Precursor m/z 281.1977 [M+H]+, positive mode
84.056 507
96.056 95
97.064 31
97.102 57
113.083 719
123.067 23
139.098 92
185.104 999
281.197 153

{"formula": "C14H24N4O2", "fragments": "185.104 C7H13N4O2+; 139.098 C6H11N4+; 113.083 C4H9N4+; 96.056 C4H6N3+; 84.056 C3H6N3+", "smiles": "CC(OC1CCCCCC1)C(=O)NCc1nncn1C", "name": "2-(cycloheptyloxy)-N-[(4-methyl-4H-1,2,4-triazol-3-yl)methyl]propanamide", "instrument": "Bruker timsTOF Pro 2", "collision_energy": "20/40/60 eV combined", "ccs": "174.7"}
